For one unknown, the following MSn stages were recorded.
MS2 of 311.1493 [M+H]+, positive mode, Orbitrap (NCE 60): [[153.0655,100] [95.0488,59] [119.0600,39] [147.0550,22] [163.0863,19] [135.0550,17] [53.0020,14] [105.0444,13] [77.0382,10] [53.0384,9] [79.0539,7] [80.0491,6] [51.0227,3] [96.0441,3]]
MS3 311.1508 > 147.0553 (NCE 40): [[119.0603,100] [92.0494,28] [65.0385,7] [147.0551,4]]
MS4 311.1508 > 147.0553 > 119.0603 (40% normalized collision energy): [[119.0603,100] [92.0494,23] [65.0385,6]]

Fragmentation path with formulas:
C17H19N4O2+ -(C9H12N2O)-> C8H7N2O+ -(CO)-> C7H7N2+
formula	C17H18N4O2
smiles	CCn1nc(C2CC2)cc1C(=O)N1CC(=O)Nc2ccccc21
